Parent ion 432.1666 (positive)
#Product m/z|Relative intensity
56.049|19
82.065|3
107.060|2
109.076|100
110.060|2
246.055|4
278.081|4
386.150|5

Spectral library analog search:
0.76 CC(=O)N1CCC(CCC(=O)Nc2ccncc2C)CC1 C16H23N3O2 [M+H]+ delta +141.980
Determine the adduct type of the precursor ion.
[M+H]+
Mass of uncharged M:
431.1594
What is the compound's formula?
C23H21N5O4
2D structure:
COC(=O)c1cccc(C#Cc2cccc(NC(=O)N3CCn4nnc(CO)c4C3)c2)c1
MS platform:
Orbitrap ID-X
Energy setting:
NCE 20%
